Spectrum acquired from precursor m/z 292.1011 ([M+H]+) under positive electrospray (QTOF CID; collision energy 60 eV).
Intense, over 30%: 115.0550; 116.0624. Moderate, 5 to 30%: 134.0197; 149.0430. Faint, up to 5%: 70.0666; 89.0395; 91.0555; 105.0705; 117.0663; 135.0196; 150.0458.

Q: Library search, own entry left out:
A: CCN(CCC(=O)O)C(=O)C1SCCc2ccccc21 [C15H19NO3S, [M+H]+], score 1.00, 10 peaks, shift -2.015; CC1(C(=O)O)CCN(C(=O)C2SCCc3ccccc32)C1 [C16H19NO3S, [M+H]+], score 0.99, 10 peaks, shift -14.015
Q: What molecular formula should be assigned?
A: C15H17NO3S
Q: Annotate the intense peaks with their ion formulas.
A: 149.0430 C9H9S+, 134.0197 C8H6S+, 116.0624 C9H8+, 115.0550 C9H7+, 91.0555 C7H7+
Q: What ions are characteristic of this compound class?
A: 91.0555 = benzyl/tropylium
Q: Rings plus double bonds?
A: 8
Q: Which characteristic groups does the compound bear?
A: carboxylic acid; amide; thioether; benzene ring; pyrrolidine
Q: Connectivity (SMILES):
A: O=C(O)C1CCCN1C(=O)C1SCCc2ccccc21
Q: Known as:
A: (2R)-1-(3,4-dihydro-1H-2-benzothiopyran-1-carbonyl)pyrrolidine-2-carboxylic acid
